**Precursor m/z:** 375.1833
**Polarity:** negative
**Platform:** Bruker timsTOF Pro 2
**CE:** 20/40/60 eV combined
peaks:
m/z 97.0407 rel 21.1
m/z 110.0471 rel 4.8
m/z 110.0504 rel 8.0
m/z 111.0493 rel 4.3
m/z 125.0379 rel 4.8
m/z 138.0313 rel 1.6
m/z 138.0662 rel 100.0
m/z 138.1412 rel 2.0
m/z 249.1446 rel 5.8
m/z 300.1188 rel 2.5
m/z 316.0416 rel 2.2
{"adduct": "[M-H]-", "neutral_mass": "376.1911", "formula": "C19H25FN4O3", "groups": "urea; benzene ring; morpholine; aryl fluoride", "smiles": "c1(F)ccc(CC(C)NC(=O)N2CC(C)OC(c3nc(C)no3)C2)c(C)c1"}
